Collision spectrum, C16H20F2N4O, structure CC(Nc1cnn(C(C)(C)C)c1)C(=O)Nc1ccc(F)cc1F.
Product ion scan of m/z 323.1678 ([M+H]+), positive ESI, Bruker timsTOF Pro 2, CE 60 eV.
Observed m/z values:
81.045 (10), 82.053 (5), 83.048 (7), 83.061 (31), 93.045 (7), 95.061 (6), 110.072 (100), 128.031 (6)
